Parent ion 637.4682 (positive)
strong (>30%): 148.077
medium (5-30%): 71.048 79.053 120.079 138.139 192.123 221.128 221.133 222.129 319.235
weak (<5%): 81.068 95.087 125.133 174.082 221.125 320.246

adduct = [2M+H]+
neutral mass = 318.2307
formula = C19H30N2O2
smiles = CCC(CC)C1CC(NCc2ccc(C(=O)NC)cc2)CCO1
instrument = Bruker timsTOF Pro 2
collision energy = 60 eV
ccs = 259.4
